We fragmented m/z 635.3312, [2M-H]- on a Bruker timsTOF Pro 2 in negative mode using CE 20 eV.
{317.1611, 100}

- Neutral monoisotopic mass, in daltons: 318.1692
- Give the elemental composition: C16H22N4O3
- Assign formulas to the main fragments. 317.1611 C16H21N4O3-
